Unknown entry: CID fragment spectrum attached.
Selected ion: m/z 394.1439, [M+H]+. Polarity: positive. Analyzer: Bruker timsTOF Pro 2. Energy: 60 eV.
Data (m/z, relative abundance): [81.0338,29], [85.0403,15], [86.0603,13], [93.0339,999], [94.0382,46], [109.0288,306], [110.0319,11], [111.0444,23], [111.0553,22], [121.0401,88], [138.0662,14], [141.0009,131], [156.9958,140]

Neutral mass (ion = [M+H]+): 394.1439 - 1.0073 = 393.1366 Da.
Accurate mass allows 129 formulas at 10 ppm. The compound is C18H23N3O5S (+2.0 ppm, 9 rings plus double bonds).
Candidate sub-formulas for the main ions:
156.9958 C6H5O3S+, loss of C12H19N3O2
141.0009 C6H5O2S+, loss of C12H19N3O3
121.0401 C6H5N2O+, loss of C12H19NO4S
93.0339 C6H5O+, loss of C12H19N3O4S
Substructure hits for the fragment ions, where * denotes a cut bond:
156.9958 *Oc1ccc(S(*)(=O)=O)cc1
141.0009 *c1ccc(S(*)(=O)=O)cc1
93.0339 *Oc1ccc(*)cc1
The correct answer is 4-[4-(cyclopentyloxy)benzenesulfonyl]-2-(5-methyl-1,3,4-oxadiazol-2-yl)morpholine, C18H23N3O5S, SMILES C1CCCC1Oc1ccc(S(=O)(=O)N2CCOC(c3nnc(C)o3)C2)cc1.
